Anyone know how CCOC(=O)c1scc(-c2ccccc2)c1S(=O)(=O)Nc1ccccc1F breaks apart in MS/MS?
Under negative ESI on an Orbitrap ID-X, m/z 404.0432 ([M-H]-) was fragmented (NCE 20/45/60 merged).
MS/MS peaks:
109.0327 11
133.0110 24
141.0339 24
157.0109 22
159.0266 9
160.0218 31
174.0136 68
175.0215 19
194.0385 7
196.0345 26
220.9727 10
251.0744 17
268.0591 8
283.0465 14
294.0385 8
332.0212 13
340.0807 11
404.0433 100
